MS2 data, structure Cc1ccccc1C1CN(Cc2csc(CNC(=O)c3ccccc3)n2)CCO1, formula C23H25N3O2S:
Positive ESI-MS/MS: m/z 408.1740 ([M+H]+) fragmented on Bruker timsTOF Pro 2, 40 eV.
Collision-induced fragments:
77.039:6[C6H5+] 98.006:4[C4H4NS+] 105.034:100[C7H5O+] 134.061:22[C8H8NO+] 146.098:24[C10H12N+] 177.116:16[C11H15NO+] 226.069:3[C14H12NS+] 231.060:67[C12H11N2OS+]
Collision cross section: 195.3
